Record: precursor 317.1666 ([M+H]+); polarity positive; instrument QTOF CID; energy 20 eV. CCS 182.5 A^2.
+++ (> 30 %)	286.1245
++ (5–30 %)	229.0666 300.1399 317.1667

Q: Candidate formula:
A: C18H21FN2O2
Q: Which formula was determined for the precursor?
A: C18H22FN2O2+
Q: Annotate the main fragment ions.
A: 300.1399 C18H19FNO2+, 286.1245 C17H17FNO2+, 229.0666 C14H10FO2+
Q: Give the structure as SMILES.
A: c1cc(-c2ccc(C(=O)N(C)C(C)CN)c(F)c2)ccc1OC
